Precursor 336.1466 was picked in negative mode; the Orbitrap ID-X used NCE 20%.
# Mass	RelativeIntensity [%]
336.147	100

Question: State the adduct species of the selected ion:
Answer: [M-H]-
Question: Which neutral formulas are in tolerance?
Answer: C18H19N5O2 (0.0 ppm), C10H20F5N5O2 (+0.5 ppm), C18H27NOS2 (+1.4 ppm), C13H19F4N5O (+3.9 ppm), C17H23NO6 (+4.0 ppm); 19 CHNOPSFCl formulas within 5 ppm
Question: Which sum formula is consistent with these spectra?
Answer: C18H19N5O2
